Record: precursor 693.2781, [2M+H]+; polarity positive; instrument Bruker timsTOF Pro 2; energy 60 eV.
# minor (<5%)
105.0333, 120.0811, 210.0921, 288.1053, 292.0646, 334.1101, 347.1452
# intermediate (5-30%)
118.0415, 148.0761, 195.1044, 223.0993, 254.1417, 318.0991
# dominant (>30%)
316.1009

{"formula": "C18H22N2O3S", "smiles": "CCS(=O)(=O)c1ccc(N(C)Cc2ccc(C(=O)NC)cc2)cc1"}
